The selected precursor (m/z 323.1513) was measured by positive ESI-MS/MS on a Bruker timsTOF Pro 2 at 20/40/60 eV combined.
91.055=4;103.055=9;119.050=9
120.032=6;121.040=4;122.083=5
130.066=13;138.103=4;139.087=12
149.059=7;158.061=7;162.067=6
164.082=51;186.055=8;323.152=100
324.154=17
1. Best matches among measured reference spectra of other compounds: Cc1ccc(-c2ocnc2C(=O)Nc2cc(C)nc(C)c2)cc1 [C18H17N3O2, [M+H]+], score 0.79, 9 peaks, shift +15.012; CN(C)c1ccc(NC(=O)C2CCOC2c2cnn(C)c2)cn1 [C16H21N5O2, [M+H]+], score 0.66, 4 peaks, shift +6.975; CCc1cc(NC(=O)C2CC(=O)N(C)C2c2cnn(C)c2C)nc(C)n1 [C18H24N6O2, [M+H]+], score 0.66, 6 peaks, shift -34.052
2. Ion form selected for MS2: [M+H]+
3. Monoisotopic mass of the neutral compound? 322.1430
4. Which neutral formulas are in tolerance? C12H23ClF4N2O (+1.6 ppm), C9H20FN8O2P (+2.9 ppm), C18H18N4O2 (+3.3 ppm), C14H23FO7 (+3.9 ppm), C15H22N4O2S (-7.2 ppm); 37 CHNOPSFCl formulas within 10 ppm
5. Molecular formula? C18H18N4O2
6. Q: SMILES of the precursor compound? Cc1ccc(-c2ocnc2C(=O)Nc2ccnc(N(C)C)c2)cc1
7. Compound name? N-[2-(dimethylamino)pyridin-4-yl]-5-(4-methylphenyl)-1,3-oxazole-4-carboxamide
